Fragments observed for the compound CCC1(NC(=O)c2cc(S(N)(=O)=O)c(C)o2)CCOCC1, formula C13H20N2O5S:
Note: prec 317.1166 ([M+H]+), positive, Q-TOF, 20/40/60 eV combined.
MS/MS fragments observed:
95.086, 6 C7H11+;
113.097, 9 C7H13O+;
123.008, 7;
140.035, 3;
144.996, 4 C5H5O3S+;
170.975, 7 C6H3O4S+;
188.002, 33 C6H6NO4S+;
205.029, 100 C6H9N2O4S+
